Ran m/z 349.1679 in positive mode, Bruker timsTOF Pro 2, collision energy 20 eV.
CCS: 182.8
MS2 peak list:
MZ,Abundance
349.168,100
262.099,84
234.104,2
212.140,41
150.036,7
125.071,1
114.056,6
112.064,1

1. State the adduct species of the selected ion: [M+H]+
2. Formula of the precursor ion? C17H22FN4O3+
3. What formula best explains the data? C17H21FN4O3
4. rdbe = 9
5. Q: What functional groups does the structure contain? tertiary amine, urea, benzene ring, piperazine, morpholine, aryl fluoride
6. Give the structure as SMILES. O=C(N1CCOCC1)N1CCN(Cc2nc3ccc(F)cc3o2)CC1
